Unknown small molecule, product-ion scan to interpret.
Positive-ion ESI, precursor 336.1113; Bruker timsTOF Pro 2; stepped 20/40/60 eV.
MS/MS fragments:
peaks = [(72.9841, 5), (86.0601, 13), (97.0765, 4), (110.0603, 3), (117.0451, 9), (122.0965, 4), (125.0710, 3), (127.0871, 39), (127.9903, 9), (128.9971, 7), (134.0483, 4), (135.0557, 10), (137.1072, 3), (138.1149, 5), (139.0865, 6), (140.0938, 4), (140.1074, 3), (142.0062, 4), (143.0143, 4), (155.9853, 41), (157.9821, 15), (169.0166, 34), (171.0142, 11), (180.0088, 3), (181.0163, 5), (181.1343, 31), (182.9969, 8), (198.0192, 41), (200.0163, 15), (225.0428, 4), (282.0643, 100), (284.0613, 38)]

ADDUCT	[M+H]+
FORMULA	C16H18ClN3O3
SMILES	Cc1noc(C)c1N(C)C(=O)c1cnc(OCC2CC2)c(Cl)c1
